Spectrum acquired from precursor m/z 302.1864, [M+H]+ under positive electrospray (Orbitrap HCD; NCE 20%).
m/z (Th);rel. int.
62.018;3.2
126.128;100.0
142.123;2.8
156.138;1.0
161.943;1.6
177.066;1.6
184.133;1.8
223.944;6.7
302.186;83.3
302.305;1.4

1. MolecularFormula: C17H23N3O2
2. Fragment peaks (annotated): 126.128 C8H16N+
3. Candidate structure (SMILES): CCC1(CO)CCN(C(=O)Cn2cc3ccccc3n2)CC1
